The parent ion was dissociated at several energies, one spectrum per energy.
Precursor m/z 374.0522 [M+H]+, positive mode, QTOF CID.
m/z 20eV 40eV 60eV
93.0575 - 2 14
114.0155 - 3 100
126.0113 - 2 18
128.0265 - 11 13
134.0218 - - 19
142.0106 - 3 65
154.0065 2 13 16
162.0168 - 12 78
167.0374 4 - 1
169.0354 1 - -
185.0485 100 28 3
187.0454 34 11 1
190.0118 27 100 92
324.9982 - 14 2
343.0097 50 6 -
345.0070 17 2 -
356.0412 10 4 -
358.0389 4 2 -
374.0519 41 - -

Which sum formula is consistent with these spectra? C15H11ClF3N3O3
Candidate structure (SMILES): CNC(=O)c1cc(NC(=O)c2ccc(C(F)(F)F)[nH]c2=O)ccc1Cl
